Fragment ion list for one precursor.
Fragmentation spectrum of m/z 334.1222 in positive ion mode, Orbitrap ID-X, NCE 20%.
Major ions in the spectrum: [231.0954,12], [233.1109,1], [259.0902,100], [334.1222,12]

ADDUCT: [M+H]+
FORMULA: C16H19N3O3S
SMILES: CCC1CCc2nc(SCC(=O)NCC(=O)O)c(C#N)cc2C1
